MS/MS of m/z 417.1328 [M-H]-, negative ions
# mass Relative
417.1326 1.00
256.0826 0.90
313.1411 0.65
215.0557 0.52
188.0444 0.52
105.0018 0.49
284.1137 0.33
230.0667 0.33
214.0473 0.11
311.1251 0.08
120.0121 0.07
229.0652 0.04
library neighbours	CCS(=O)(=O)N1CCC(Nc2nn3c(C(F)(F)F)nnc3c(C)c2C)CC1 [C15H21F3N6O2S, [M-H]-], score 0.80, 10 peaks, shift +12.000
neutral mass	418.1399
formula	C16H21F3N6O2S
fragments	256.0826 C10H9F3N5-; 215.0557 C8H6F3N4-; 105.0018 C3H5O2S-
groups	sulfonamide; piperidine; trifluoromethyl
smiles	Cc1c(NC2CCN(S(=O)(=O)C3CC3)CC2)nn2c(C(F)(F)F)nnc2c1C
instrument	Bruker timsTOF Pro 2
collision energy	40 eV
ccs	193.6
